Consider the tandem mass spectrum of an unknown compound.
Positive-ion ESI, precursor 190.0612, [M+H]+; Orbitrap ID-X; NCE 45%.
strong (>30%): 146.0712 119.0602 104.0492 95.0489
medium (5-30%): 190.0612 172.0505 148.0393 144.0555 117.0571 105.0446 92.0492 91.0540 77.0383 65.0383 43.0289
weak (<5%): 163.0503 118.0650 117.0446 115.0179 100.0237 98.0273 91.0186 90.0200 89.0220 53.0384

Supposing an [M+H]+ ion, M works out to 190.0612 - 1.0073 = 189.0539 Da.
A 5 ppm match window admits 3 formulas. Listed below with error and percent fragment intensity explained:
C9H7N3O2 +0.5 ppm, 97%
C6H11ClF3N +3.8 ppm, 1%
C4H10F3N3S -4.4 ppm, 13%
Only C9H7N3O2 explains m/z 146.0712, assigning it to C8H8N3+; C4H10F3N3S does not.
Selected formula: C9H7N3O2 (error +0.5 ppm, RDBE 8).
Which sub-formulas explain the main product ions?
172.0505 C9H6N3O+, loss of water (H2O)
146.0712 C8H8N3+, loss of carbon dioxide (CO2)
144.0555 C8H6N3+, loss of formic acid (or H2O + CO) (CH2O2)
95.0489 C6H7O+, loss of C3HN3O
77.0383 C6H5+, loss of C3H3N3O2; phenyl
Structure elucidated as O=C(O)c1ccc(-c2ncn[nH]2)cc1; its formula is C9H7N3O2.
